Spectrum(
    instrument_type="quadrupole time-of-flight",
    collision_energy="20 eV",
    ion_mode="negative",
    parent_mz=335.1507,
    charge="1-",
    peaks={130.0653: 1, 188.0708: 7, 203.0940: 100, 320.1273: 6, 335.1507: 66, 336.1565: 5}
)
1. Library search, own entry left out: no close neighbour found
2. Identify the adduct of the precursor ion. [M-H]-
3. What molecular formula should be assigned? C19H20N4O2
4. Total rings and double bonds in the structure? 12
5. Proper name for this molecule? N-{[5-(4-methoxyphenyl)-1H-1,2,4-triazol-3-yl]methyl}-2-(4-methylphenyl)acetamide
6. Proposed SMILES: COc1ccc(-c2nc(CNC(=O)Cc3ccc(C)cc3)n[nH]2)cc1
